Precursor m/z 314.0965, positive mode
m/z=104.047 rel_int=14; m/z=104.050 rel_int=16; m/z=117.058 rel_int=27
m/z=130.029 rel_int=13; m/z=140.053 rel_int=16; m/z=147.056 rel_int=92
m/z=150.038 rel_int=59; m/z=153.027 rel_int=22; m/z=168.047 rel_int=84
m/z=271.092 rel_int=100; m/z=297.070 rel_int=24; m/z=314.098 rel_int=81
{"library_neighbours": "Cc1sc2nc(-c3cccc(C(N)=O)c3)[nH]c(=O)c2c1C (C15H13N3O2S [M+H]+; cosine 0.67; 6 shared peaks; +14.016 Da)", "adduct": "[M+H]+", "formula": "C16H15N3O2S", "neutral_losses": "H3N (ammonia) to 297.070; CHNO (isocyanic acid) to 271.092", "smiles": "CC(C)c1csc2nc(-c3cccc(C(N)=O)c3)[nH]c(=O)c12", "instrument": "Bruker timsTOF Pro 2", "collision_energy": "40 eV", "ccs": "176.5"}
